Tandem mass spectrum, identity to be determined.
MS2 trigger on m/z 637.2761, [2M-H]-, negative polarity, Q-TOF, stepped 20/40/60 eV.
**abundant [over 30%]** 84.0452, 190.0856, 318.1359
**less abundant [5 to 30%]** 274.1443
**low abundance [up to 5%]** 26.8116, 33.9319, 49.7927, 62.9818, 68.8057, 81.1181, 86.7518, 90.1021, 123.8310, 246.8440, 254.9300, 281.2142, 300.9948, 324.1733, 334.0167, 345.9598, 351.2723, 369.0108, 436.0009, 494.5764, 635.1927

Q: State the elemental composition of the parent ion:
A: C34H41N2O10-
Q: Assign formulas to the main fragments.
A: 318.1359 C17H20NO5-; 190.0856 C11H12NO2-; 84.0452 C4H6NO-
Q: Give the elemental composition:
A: C17H21NO5
Q: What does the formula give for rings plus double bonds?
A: 8
Q: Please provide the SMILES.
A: O=C(O)C1c2ccccc2OCCN1C(=O)CC1(O)CCCC1
Q: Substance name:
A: 4-[2-(1-hydroxycyclopentyl)acetyl]-2,3,4,5-tetrahydro-1,4-benzoxazepine-5-carboxylic acid
